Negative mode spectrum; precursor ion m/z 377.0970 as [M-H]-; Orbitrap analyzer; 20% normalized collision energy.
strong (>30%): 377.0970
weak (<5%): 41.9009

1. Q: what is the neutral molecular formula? C18H19FN2O4S
2. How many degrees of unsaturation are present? 10
